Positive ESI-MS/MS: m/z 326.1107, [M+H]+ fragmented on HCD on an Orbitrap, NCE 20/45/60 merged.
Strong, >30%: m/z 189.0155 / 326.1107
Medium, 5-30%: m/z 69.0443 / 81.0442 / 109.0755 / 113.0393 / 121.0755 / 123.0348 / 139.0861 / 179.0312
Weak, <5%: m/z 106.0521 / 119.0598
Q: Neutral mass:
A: 325.1038
Q: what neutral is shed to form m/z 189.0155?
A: C7H11N3
Q: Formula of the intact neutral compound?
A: C15H14F3N3O2
Q: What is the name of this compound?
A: 1-({1-[3-(trifluoromethoxy)benzoyl]azetidin-3-yl}methyl)-1H-imidazole
Q: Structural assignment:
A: O=C(c1cccc(OC(F)(F)F)c1)N1CC(Cn2ccnc2)C1
